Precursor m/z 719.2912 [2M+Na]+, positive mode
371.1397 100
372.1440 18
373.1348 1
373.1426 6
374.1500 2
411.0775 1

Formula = C18H24N2O3S
Fragments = 371.1397 C18H24N2NaO3S+
Rdbe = 8
Instrument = Bruker timsTOF Pro 2
Collision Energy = 60 eV
Ccs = 264.3
